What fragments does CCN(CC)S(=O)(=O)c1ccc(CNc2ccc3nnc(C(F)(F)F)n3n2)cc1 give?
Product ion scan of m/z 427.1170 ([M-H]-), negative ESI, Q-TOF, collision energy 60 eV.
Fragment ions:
88.0006 / 27%; 89.0152 / 17%; 108.0067 / 12%; 111.9998 / 9%; 132.0061 / 14%; 159.0176 / 49%; 160.0133 / 26%; 187.0243 / 100% C6H2F3N4-
Ion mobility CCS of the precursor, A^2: 195.1
